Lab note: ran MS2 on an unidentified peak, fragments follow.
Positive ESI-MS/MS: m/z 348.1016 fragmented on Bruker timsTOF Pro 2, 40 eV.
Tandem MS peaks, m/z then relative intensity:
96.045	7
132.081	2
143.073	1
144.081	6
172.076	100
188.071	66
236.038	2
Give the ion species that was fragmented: [M+H]+
Give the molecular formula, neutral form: C16H17N3O4S
Candidate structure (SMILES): Cc1cnc(CNS(=O)(=O)c2cc3c4c(c2)CC(=O)N4CCC3)o1
